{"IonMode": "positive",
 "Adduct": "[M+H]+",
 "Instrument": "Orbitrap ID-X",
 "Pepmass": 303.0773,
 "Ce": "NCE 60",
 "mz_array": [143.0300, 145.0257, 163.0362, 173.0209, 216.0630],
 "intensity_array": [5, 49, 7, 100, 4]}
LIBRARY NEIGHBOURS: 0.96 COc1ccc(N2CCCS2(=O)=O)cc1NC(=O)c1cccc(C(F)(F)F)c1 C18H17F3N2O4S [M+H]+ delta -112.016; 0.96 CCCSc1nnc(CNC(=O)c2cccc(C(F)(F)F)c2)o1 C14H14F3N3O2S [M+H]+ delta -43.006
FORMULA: C13H13F3N2OS
PRECURSOR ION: C13H14F3N2OS+
GROUPS: amide; thioether; benzene ring; trifluoromethyl
SMILES: CCSC1=NCCN1C(=O)c1ccc(C(F)(F)F)cc1
